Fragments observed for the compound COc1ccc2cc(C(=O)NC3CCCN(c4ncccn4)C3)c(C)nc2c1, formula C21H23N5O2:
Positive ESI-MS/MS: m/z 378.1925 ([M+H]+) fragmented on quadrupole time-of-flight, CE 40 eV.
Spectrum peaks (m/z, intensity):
M/Z,rel_int
200.071,100
172.076,51
162.103,5
116.050,3
